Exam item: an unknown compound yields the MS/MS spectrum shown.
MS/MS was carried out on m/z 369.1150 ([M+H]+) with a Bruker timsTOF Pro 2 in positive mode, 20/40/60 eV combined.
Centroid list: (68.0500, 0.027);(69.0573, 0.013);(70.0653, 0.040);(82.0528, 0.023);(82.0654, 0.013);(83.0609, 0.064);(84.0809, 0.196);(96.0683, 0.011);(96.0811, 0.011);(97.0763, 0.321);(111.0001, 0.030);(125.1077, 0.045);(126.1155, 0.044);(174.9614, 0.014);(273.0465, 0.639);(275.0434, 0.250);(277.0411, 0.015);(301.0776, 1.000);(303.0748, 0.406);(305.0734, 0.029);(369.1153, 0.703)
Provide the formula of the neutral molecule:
C16H21ClN4O2S
Q: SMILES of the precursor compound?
O=S(=O)(c1ccc(Cl)cc1)N1CCN(CCCn2ccnc2)CC1
